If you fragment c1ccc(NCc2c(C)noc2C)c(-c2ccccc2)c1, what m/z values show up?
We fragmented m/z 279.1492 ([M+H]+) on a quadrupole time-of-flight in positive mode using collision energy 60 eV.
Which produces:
> [68.049,1.00] C4H6N+
> [152.063,0.80] C12H8+
> [165.070,0.61] C13H9+
> [180.081,0.51] C13H10N+
> [167.073,0.35] C12H9N+
> [115.055,0.14]
> [151.056,0.14] C12H7+
> [169.089,0.10] C12H11N+
> [204.083,0.09]
> [127.052,0.07]
> [218.096,0.07]
> [164.063,0.07] C13H8+
> [139.054,0.05]
> [110.061,0.05] C6H8NO+
> [166.066,0.05] C12H8N+
> [177.072,0.05]
CCS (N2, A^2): 161.4
